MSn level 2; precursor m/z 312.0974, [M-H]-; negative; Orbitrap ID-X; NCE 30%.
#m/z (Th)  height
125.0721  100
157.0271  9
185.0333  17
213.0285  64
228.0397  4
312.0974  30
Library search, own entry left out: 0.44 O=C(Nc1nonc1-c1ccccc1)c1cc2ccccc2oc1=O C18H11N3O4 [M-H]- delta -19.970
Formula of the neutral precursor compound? C14H14F3N3O2
Product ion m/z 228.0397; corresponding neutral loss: C5H8O
Write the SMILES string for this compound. CCCCC(=O)Nc1nnc(-c2ccc(C(F)(F)F)cc2)o1
